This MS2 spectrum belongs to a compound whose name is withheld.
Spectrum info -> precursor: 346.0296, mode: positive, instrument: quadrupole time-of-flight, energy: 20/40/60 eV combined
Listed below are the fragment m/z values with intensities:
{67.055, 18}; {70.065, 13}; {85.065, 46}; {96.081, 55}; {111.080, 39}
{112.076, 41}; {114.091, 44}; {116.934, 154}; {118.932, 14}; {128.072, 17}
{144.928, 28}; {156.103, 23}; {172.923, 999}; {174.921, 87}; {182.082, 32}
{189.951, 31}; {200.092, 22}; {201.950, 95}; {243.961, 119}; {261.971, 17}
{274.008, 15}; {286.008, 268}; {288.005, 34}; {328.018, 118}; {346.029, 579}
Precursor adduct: [M+H]+. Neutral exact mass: 345.0212. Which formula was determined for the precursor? C13H17BrNO5+. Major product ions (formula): 328.018 C13H15BrNO4+, 286.008 C11H13BrNO3+, 243.961 C8H7BrNO3+, 201.950 C6H5BrNO2+, 172.923 C5H2BrO2+, 116.934 C3H2Br+, 96.081 C6H10N+, 85.065 C5H9O+. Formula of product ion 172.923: C5H2BrO2+. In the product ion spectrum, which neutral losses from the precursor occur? H2O (water) to 328.018; C2H4O2 (acetic acid) to 286.008. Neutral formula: C13H16BrNO5. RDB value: 6. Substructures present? carboxylic acid, amide, furan, aryl bromide. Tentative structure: C(=O)(O)CCN(CC1CCCO1)C(=O)c1ccc(Br)o1. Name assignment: 3-[1-(5-bromofuran-2-yl)-N-[(oxolan-2-yl)methyl]formamido]propanoic acid.
